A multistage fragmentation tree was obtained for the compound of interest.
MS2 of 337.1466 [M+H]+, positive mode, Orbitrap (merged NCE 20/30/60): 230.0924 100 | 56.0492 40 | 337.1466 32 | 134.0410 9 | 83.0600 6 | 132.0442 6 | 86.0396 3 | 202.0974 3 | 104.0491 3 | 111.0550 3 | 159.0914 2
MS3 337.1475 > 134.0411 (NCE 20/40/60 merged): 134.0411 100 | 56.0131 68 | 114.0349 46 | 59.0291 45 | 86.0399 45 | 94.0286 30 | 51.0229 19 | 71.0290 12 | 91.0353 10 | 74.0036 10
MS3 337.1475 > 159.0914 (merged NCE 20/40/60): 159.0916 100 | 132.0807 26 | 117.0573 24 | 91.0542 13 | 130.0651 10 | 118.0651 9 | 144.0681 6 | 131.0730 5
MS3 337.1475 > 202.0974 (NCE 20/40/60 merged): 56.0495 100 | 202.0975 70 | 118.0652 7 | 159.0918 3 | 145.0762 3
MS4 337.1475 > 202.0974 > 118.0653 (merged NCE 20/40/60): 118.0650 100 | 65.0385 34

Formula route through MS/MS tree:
C16H19F2N4O2+ -(C11H13N3O)-> C5H6F2NO+
C16H19F2N4O2+ -(C6H8F2N2O2)-> C10H11N2+
C16H19F2N4O2+ -(C5H7F2NO)-> C11H12N3O+
{"formula": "C16H18F2N4O2", "smiles": "Cc1c(NC(=O)N2CCC(F)(F)C2)c(=O)n(-c2ccccc2)n1C"}
